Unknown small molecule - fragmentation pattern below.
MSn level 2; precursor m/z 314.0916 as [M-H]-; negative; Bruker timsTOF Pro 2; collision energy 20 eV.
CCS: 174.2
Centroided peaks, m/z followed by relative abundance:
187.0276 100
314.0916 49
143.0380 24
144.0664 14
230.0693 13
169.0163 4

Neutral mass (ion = [M-H]-): 314.0916 + 1.0073 = 315.0989 Da.
Elemental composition C13H18ClN3O4 (+0.9 ppm, RDBE 6), picked from 50 formulas within 10 ppm.
With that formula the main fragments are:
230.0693 C9H13ClN3O2-, loss of C4H4O2
169.0163 C7H6ClN2O-, loss of C6H11NO3
144.0664 C6H10NO3-, loss of C7H7ClN2O
143.0380 C6H8ClN2-, loss of C7H9NO4
Conclusion: 2-{4-[2-(4-chloro-3,5-dimethyl-1H-pyrazol-1-yl)acetyl]morpholin-2-yl}acetic acid, C13H18ClN3O4, Cc1nn(CC(=O)N2CCOC(CC(=O)O)C2)c(C)c1Cl.
